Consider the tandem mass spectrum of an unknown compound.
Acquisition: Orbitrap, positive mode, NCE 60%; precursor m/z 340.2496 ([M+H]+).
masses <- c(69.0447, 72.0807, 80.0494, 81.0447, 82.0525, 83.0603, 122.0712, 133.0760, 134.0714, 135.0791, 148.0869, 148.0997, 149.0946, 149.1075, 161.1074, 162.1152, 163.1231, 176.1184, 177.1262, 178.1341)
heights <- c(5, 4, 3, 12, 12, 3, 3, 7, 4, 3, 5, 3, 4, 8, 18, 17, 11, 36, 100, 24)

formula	C20H29N5
smiles	c1cc(CNC(c2ncc[nH]2)C2CCCCC2)cc(N2CCCC2)n1
